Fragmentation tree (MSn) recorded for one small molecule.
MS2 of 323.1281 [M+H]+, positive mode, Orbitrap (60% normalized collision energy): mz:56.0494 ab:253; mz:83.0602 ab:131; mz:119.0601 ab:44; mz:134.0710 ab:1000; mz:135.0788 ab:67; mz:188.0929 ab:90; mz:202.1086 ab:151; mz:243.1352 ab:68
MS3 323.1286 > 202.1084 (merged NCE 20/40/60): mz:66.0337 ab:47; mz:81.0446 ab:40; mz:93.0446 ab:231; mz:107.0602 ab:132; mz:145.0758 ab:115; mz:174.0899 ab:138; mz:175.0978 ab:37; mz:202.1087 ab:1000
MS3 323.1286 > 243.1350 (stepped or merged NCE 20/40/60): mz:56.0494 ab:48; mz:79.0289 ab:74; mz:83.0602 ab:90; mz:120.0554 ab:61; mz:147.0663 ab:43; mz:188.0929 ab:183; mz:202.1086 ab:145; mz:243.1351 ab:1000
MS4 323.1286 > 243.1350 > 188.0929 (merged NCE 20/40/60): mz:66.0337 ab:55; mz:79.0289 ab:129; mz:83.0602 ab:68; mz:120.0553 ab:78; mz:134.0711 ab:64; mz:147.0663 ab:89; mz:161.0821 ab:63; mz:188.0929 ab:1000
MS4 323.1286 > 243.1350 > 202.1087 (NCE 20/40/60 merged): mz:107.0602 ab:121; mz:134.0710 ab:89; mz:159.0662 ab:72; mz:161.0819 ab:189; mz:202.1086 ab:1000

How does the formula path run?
C13H19N6O2S+ -(C3H7NO2S)-> C10H12N5+
C13H19N6O2S+ -(CH4O2S)-> C12H15N6+ -(C3H5N)-> C9H10N5+
C13H19N6O2S+ -(CH4O2S)-> C12H15N6+ -(C2H3N)-> C10H12N5+
Formula: C13H18N6O2S
What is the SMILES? Cc1nccn1-c1ccc(N2CCN(S(C)(=O)=O)CC2)nn1
